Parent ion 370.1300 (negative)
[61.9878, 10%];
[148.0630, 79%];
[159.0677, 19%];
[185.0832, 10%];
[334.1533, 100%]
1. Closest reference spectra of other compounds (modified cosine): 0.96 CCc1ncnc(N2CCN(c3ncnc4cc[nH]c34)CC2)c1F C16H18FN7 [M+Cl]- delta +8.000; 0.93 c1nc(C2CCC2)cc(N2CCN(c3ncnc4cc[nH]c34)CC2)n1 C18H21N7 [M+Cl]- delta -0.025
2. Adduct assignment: [M+Cl]-
3. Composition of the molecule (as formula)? C16H17N9
4. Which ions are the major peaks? 334.1533 C16H16N9-; 185.0832 C10H9N4-; 159.0677 C8H7N4-; 148.0630 C6H6N5-
5. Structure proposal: Cn1cnc2c(N3CCN(c4ncnc5cc[nH]c45)CC3)ncnc21
6. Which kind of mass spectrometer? Orbitrap ID-X
7. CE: NCE 15/20/60 merged
